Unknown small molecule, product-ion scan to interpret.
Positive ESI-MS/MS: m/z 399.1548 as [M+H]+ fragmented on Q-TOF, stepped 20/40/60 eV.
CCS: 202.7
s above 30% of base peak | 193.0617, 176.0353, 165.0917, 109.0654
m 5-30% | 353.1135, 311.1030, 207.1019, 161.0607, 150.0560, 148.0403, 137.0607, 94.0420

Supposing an [M+H]+ ion, M works out to 399.1548 - 1.0073 = 398.1475 Da.
10 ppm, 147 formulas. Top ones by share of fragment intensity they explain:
C21H22N2O6 -0.7 ppm, 98%
C16H23ClN6O4 +1.5 ppm, 100%
C15H23N6O5P +1.9 ppm, 100%
Tie-break: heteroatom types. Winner C21H22N2O6 (-0.7 ppm, RDBE 12); runner-up C16H23ClN6O4 needs more element kinds.
Peak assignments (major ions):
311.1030 C17H15N2O4+, loss of C4H8O2
207.1019 C12H15O3+, loss of C9H8N2O3
193.0617 C9H9N2O3+, loss of C12H14O3
176.0353 C9H6NO3+, loss of C12H17NO3
165.0917 C10H13O2+, loss of C11H10N2O4
161.0607 C10H9O2+, loss of C11H14N2O4
150.0560 C8H8NO2+, loss of C13H15NO4
148.0403 C8H6NO2+, loss of C13H17NO4
109.0654 C7H9O+, loss of C14H14N2O5
Confirmed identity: ethyl 3-(3-methoxyphenyl)-3-[(3-oxo-3,4-dihydro-2H-1,4-benzoxazin-7-yl)formamido]propanoate, C21H22N2O6, CCOC(=O)CC(NC(=O)c1ccc2c(c1)OCC(=O)N2)c1cccc(OC)c1
